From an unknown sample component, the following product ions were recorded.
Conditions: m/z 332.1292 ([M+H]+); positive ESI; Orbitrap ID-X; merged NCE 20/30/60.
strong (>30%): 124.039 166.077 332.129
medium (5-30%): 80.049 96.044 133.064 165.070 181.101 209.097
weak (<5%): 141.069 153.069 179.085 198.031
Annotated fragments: 209.097 C15H13O+; 181.101 C14H13+; 166.077 C13H10+; 165.070 C13H9+; 133.064 C9H9O+; 124.039 C6H6NO2+; 96.044 C5H6NO+; 80.049 C5H6N+. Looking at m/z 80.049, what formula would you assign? C5H6N+. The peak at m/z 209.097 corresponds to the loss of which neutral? C6H5NO2. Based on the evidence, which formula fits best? C21H17NO3. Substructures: ester; ketone; benzene ring; pyridine. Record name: 2-(4-methylphenyl)-2-oxo-1-phenylethyl isonicotinate. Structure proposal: c1ccccc1C(OC(=O)c1ccncc1)C(=O)c1ccc(C)cc1.
